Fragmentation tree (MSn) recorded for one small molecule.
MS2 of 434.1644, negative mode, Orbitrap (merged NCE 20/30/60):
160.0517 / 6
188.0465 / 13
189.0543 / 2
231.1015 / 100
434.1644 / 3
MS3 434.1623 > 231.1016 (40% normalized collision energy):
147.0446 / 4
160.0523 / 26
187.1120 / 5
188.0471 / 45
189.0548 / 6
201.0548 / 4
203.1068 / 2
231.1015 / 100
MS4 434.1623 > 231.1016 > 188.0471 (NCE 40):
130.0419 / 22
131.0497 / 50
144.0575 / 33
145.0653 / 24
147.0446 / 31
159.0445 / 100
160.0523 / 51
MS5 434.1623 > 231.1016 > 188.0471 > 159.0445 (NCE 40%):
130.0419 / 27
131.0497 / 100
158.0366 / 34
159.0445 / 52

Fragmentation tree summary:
C22H28NO6S- -(C8H13NO3S)-> C14H15O3- -(C3H7)-> C11H8O3- -(CHO)-> C10H7O2-
- So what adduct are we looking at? [M-H]-
- Give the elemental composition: C22H29NO6S
- What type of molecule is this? Organic acids and derivatives > Carboxylic acids and derivatives
- Proposed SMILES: CCCCc1cc(=O)oc2c(C)c(OC(C)C(=O)NC(CCSC)C(=O)O)ccc12
- Structure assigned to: EiM07-16990
